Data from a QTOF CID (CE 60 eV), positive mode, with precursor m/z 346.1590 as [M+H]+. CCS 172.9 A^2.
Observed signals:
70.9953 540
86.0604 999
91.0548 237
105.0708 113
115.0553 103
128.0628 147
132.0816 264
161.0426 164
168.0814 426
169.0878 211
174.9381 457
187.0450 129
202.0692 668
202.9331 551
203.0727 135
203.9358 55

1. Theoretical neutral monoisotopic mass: 345.1511
2. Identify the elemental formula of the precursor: C18H24N3O2S+
3. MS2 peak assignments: 202.0692 C12H12NS+; 187.0450 C11H9NS+; 105.0708 C8H9+; 91.0548 C7H7+; 86.0604 C4H8NO+
4. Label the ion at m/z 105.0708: C8H9+
5. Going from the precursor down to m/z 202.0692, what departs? C6H12N2O2
6. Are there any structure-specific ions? 91.0548 = benzyl/tropylium
7. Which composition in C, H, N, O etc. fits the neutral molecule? C18H23N3O2S
8. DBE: 9
9. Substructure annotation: amide; secondary amine; benzene ring; morpholine; thiazole
10. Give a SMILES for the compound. O1CCNC(CC(=O)NCc2csc(CCc3ccccc3)n2)C1
